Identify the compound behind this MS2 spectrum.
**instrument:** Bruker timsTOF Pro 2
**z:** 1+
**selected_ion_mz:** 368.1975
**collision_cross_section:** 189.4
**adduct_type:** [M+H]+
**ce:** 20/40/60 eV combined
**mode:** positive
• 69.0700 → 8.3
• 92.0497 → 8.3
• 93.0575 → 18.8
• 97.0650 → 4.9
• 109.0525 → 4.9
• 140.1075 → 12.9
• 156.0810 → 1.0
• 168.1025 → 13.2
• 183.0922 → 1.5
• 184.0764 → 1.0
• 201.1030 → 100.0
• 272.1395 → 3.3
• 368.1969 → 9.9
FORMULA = C21H25N3O3
SMILES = C1(C(=O)NC(C)C(=O)Nc2cccc(OCc3ccccn3)c2)CCCC1
NAME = 2-(cyclopentylformamido)-N-{3-[(pyridin-2-yl)methoxy]phenyl}propanamide
